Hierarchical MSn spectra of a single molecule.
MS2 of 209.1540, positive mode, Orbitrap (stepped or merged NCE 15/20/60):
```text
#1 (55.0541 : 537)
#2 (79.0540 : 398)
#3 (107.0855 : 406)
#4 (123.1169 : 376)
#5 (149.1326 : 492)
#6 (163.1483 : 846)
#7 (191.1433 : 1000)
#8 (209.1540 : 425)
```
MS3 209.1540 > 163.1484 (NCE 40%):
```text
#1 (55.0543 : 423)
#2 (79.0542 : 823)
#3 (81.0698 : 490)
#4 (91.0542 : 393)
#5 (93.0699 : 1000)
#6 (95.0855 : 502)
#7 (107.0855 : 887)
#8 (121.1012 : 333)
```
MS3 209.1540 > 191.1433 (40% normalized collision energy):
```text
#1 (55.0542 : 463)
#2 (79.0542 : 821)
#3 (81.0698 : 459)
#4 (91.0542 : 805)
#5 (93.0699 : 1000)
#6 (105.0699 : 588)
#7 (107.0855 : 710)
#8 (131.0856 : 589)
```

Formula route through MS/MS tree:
C13H21O2+ -(CH2O2)-> C12H19+
C13H21O2+ -(H2O)-> C13H19O+
- Adduct: [M+H-H2O]+
- Give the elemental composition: C13H22O3
- Deduced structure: CC(O)C(C)CCCCCC1C=CC(=O)O1
- Assigned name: (2S)-2-[(6S)-7-hydroxy-6-methyloctyl]-2H-furan-5-one
